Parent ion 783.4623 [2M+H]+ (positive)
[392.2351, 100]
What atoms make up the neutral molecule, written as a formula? C21H30FN3O3. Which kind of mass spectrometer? Bruker timsTOF Pro 2. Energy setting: 20 eV. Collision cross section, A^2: 287.9.
